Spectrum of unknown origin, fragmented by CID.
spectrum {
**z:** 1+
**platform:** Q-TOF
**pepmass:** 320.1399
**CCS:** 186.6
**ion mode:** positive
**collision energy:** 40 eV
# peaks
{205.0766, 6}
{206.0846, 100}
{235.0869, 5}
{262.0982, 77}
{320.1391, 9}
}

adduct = [M+H]+
neutral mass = 319.1321
precursor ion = C19H18N3O2+
fragments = 262.0982 C16H12N3O+, 235.0869 C15H11N2O+, 206.0846 C14H10N2+, 205.0766 C14H9N2+
formula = C19H17N3O2
rdbe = 13
groups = amide, methoxy, benzene ring, pyridine
smiles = COC1CN(C(=O)c2cc(-c3cccnc3)nc3ccccc23)C1
